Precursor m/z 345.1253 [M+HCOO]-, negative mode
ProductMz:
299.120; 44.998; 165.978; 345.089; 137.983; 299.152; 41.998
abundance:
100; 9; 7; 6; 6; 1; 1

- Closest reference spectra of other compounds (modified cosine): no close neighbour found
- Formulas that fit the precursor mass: C14H21ClF4 (+1.0 ppm), C17H17FN2O2 (-1.0 ppm), C11H25ClN2O3S (-1.1 ppm), C12H20N4O3S (+5.0 ppm); 21 CHNOPSFCl formulas within 5 ppm
- What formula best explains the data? C17H17FN2O2
- Fragment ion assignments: 299.120 C17H16FN2O2-
- MS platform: Orbitrap ID-X
- CE: NCE 30%
